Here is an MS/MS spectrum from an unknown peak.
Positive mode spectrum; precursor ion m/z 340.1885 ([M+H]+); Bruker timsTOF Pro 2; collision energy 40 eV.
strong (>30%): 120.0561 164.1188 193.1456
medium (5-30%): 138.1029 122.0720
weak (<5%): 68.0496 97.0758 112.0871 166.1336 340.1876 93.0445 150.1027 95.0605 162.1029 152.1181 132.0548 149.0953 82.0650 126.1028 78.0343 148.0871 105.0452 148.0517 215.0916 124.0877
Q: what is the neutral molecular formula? C17H21N7O. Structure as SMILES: CC(C)c1nc2n(n1)CC(NCc1nc(-c3cccnc3)no1)CC2.
